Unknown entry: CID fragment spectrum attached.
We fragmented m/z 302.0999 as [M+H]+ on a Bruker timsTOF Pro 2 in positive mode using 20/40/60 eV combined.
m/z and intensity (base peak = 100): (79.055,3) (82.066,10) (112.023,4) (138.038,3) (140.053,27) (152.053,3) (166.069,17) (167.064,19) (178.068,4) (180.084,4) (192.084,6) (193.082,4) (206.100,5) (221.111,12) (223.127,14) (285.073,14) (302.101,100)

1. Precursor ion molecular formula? C12H20N3O2S2+
2. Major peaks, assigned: 167.064 C8H11N2S+; 166.069 C9H12NS+; 140.053 C7H10NS+
3. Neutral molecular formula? C12H19N3O2S2
4. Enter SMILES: NS(=O)(=O)N1CCC(c2nc3c(s2)CCCC3)CC1
